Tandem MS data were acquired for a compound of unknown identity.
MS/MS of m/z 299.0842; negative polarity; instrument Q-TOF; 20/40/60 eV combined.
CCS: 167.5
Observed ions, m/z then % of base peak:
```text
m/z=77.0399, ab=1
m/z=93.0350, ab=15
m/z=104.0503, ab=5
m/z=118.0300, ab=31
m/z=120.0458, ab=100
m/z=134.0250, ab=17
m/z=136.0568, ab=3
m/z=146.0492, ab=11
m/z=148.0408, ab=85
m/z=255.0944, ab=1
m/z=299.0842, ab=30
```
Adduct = [M-H]-
Formula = C16H13FN2O3
Groups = amide; benzene ring; aryl fluoride
Smiles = O=C(Cn1c(=O)oc2ccccc21)NCc1ccc(F)cc1
